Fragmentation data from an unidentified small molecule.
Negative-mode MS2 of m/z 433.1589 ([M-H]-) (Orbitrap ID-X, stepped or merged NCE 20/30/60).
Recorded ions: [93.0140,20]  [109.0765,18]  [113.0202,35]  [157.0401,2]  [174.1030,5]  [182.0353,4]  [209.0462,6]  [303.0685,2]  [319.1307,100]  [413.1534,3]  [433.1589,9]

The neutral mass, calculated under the [M-H]- assumption, is 433.1589 + 1.0073 = 434.1662 Da.
Accurate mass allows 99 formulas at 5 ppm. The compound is C23H20F2N6O (-1.1 ppm, 16 rings plus double bonds).
My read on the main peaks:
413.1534 C23H18FN6O-, loss of hydrogen fluoride (FH)
209.0462 C11H5N4O-, loss of C12H14F2N2
113.0202 C6H3F2-, loss of C17H16N6O
109.0765 C6H9N2-, loss of C17H10F2N4O
93.0140 C6H2F-, loss of C17H17FN6O
Taken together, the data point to Cc1nn(-c2ccc(Nc3ccc(NC(=O)c4c(F)cccc4F)cc3)nn2)c(C)c1C (C23H20F2N6O).
